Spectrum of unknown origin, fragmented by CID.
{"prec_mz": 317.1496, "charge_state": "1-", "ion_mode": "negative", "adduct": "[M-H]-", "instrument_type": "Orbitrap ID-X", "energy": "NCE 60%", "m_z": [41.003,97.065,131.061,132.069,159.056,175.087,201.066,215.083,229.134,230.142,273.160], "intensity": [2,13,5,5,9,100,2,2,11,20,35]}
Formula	C17H22N2O4
Groups	carboxylic acid; amide; benzene ring
Smiles	CC(=O)N1CCc2cc(NC(=O)CC(C)(C)CC(=O)O)ccc21
